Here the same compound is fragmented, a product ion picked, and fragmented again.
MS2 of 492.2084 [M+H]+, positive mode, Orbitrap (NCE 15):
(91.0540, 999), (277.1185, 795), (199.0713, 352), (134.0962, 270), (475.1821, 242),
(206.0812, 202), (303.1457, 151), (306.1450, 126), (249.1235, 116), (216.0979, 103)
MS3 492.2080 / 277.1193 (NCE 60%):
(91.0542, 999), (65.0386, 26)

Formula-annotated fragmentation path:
C22H30N5O8+, minus C8H13N3O4 gives C14H17N2O4+
1. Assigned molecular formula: C22H29N5O8
2. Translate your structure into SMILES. CCOC(=O)C=CC(=O)N(CC(N)=O)NC(=O)C(C)NC(=O)C(C)NC(=O)OCc1ccccc1
